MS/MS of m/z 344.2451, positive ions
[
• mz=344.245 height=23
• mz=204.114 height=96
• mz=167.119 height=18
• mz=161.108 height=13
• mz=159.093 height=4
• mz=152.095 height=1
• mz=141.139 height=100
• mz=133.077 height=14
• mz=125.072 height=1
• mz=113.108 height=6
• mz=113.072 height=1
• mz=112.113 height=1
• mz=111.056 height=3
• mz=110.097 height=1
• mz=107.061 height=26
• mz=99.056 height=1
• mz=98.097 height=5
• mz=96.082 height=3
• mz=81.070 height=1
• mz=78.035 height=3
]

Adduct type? [M+H]+. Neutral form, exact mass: 343.2372. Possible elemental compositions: C19H29N5O (+1.8 ppm), C18H34ClN3O (-3.5 ppm), C18H33NO5 (+5.7 ppm); 11 CHNOPSFCl formulas within 10 ppm. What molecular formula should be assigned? C19H29N5O. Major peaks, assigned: 204.114 C11H14N3O+, 167.119 C9H15N2O+, 141.139 C8H17N2+, 133.077 C8H9N2+, 107.061 C6H7N2+. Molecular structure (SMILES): CN1C2CCC1CN(C(=O)NC1CCN(c3ccccn3)CC1)CC2. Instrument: Bruker timsTOF Pro 2. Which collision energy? 20/40/60 eV combined. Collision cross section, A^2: 189.0.
